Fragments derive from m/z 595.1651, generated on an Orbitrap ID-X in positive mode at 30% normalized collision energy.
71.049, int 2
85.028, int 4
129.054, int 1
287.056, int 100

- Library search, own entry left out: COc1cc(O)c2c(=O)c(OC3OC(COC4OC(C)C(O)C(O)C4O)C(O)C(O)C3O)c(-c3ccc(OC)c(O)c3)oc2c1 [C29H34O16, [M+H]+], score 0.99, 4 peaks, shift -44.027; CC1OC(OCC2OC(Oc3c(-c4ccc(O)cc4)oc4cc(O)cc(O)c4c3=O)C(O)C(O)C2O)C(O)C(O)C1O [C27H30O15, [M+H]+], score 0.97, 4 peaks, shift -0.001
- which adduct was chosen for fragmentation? [M+H]+
- Which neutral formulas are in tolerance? C27H30O15 (-1.1 ppm), C30H28FN2O8P (+1.8 ppm), C19H34Cl2F5N4O5P (+2.4 ppm); 459 CHNOPSFCl formulas within 5 ppm
- What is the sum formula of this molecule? C27H30O15
